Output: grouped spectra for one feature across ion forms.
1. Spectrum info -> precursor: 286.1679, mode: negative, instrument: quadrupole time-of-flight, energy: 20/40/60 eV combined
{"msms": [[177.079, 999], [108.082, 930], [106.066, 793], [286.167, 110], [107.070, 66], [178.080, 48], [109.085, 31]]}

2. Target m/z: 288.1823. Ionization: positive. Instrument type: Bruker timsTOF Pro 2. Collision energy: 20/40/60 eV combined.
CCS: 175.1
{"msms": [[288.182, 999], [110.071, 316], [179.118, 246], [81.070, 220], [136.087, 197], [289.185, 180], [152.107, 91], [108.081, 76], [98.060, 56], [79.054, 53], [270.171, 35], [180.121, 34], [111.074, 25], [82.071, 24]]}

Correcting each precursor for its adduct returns 287.1752 from 286.1679 as [M-H]-; 287.1750 from 288.1823 as [M+H]+.
Neutral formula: C15H21N5O
Write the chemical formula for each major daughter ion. from the [M-H]- precursor, 177.079 C8H9N4O-, 108.082 C7H10N-, 106.066 C7H8N-
Can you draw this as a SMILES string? Cc1ccc(NCCNC(=O)C2(C#N)CCCCC2)nn1
